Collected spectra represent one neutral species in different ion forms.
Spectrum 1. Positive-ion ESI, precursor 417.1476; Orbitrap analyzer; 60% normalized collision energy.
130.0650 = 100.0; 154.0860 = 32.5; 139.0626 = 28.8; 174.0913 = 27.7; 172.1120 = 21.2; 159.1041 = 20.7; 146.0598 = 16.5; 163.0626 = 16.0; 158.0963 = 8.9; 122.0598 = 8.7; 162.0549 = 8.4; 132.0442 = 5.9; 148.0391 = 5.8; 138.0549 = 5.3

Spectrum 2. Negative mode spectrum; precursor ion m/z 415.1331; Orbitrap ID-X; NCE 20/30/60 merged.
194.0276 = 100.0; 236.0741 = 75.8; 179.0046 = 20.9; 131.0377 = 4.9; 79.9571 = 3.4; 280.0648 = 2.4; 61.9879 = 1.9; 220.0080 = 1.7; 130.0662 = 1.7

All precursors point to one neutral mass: 416.1403 from 417.1476 as [M+H]+; 416.1404 from 415.1331 as [M-H]-.
- What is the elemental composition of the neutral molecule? C21H24N2O5S
- Which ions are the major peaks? from the [M-H]- precursor, 236.0741 C12H14NO2S-; 194.0276 C9H8NO2S-; 179.0046 C8H5NO2S-; 131.0377 C8H5NO-; 79.9571 O3S-
- Resolved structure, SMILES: CCCn1cc(S(=O)(=O)CC(=O)Nc2ccc(OC)cc2OC)c2ccccc21
